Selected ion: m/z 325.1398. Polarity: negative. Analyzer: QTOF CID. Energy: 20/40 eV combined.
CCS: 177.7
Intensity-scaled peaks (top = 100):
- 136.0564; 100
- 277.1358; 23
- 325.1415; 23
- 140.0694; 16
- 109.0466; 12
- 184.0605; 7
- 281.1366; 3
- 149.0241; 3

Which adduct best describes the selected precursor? [M-H]-. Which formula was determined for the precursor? C16H22FN2O2S-. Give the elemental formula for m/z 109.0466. C7H6F-. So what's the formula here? C16H23FN2O2S. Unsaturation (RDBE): 6. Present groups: alcohol; urea; thioether; benzene ring; aryl fluoride. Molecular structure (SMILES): CSCc1cc(F)ccc1CNC(=O)NCC1CCC(O)C1.
